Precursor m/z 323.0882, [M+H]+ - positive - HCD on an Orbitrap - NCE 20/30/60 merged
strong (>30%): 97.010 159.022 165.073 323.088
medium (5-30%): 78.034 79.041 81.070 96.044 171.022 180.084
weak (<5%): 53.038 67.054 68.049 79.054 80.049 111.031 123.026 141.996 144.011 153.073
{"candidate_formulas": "C15H18N2O2S2 (-0.1 ppm), C14H18Cl2F2N2 (-1.8 ppm), C10H21F2O5PS (-1.9 ppm), C8H15FN8OS2 (+4.6 ppm); 43 CHNOPSFCl formulas within 5 ppm", "formula": "C15H18N2O2S2", "precursor_ion": "C15H19N2O2S2+", "groups": "sulfonamide, pyridine, thiophene", "smiles": "O=S(=O)(NCC1(c2ccsc2)CCCC1)c1cccnc1"}
